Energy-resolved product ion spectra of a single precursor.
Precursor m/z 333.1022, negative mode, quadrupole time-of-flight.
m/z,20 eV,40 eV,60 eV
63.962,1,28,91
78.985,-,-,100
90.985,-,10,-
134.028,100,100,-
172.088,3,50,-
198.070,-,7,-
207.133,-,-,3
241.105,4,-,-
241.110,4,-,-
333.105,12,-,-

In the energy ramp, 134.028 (C4H8NO2S-) starts as the base peak and 78.985 (CH3O2S-) ends as it.
Adduct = [M-H]-
Fragments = 172.088 C10H10N3-; 134.028 C4H8NO2S-; 90.985 C2H3O2S-; 78.985 CH3O2S-; 63.962 O2S-
Formula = C15H18N4O3S
Smiles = Cc1c(NC(=O)N2CCS(=O)(=O)CC2)cnn1-c1ccccc1
Name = N-(5-methyl-1-phenyl-1H-pyrazol-4-yl)-1,1-dioxo-1lambda6-thiomorpholine-4-carboxamide
